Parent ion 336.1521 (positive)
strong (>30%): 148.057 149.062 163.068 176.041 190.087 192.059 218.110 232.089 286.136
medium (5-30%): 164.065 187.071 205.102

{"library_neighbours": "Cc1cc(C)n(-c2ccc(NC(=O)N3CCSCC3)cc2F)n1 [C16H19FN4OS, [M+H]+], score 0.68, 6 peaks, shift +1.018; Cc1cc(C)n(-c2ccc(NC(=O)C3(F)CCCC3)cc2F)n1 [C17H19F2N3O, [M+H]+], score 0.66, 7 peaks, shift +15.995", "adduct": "[M+H]+", "candidate_formulas": "C9H21ClF3N7O (0.0 ppm), C17H19F2N3O2 (+0.9 ppm), C14H26ClN3O2S (+4.2 ppm), C10H16F3N9O (+5.5 ppm); 46 CHNOPSFCl formulas within 10 ppm", "formula": "C17H19F2N3O2", "smiles": "c1cc(NC(=O)C2(F)CCOCC2)cc(F)c1-n1nc(C)cc1C", "instrument": "Bruker timsTOF Pro 2", "collision_energy": "60 eV", "ccs": "185.4"}
